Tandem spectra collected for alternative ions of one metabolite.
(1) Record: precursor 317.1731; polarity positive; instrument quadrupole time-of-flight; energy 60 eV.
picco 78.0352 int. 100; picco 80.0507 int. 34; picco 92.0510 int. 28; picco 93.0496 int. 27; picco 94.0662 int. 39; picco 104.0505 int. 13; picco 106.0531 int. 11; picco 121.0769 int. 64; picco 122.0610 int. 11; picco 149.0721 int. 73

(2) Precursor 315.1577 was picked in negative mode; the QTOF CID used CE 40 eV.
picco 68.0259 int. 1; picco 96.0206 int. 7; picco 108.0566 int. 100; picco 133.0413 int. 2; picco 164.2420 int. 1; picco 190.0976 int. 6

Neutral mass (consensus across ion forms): 316.1658 from 317.1731 as [M+H]+; 316.1650 from 315.1577 as [M-H]-
{"formula": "C15H20N6O2", "fragments": "from the [M+H]+ precursor, 149.0721 C8H9N2O+, 121.0769 C7H9N2+, 94.0662 C6H8N+, 80.0507 C5H6N+, 78.0352 C5H4N+", "smiles": "CN(C)c1ncccc1C(=O)NCC1CCC(c2ncn[nH]2)O1"}
